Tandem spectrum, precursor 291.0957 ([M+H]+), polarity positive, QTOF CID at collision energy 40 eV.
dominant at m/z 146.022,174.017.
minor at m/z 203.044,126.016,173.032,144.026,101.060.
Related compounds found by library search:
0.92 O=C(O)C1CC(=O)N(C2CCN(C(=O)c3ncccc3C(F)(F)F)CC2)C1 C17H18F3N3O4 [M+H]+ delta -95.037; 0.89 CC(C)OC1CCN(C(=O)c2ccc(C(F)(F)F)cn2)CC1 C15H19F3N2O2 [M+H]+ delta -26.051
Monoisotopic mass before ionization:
290.0878
Elemental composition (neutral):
C12H13F3N2O3
Which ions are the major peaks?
174.017 C7H3F3NO+; 146.022 C6H3F3N+
Notes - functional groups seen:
amide; pyridine; trifluoromethyl
Structure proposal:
O=C(NCC1COCCO1)c1ncccc1C(F)(F)F
